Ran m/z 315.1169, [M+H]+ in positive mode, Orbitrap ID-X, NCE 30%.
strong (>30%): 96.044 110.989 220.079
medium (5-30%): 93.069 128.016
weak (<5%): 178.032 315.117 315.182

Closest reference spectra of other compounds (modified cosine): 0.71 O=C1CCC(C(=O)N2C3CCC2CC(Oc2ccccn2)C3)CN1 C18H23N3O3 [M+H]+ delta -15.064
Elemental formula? C17H18N2O2S
Structure, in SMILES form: O=C(c1ccsc1)N1C2CCC1CC(Oc1cccnc1)C2
